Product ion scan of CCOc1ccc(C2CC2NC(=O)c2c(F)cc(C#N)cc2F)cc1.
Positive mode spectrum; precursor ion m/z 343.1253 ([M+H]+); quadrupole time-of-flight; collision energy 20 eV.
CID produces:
[161.0967=100,343.1255=34 (C19H17F2N2O2+),133.0655=28,166.0103=23 (C8H2F2NO+),177.1151=18 (C11H15NO+),300.1206=7 (C18H16F2NO+),179.1081=5,135.0804=4 (C9H11O+),105.0702=3 (C8H9+)]
Collision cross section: 195.0
